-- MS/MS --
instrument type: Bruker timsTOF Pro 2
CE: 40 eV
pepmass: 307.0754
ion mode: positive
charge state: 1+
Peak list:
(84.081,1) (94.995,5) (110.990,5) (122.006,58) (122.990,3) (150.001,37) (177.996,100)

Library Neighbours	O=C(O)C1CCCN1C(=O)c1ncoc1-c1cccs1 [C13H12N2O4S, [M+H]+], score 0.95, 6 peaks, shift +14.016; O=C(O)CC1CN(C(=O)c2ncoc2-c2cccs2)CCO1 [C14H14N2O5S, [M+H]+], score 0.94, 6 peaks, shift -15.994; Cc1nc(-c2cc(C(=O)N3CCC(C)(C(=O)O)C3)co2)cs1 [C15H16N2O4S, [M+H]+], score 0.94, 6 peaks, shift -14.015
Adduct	[M+H]+
Formula	C14H14N2O4S
Precursor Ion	C14H15N2O4S+
Rdbe	9
Groups	carboxylic acid; amide; thiophene
Smiles	O=C(NC1(C(=O)O)CCCC1)c1ncoc1-c1cccs1
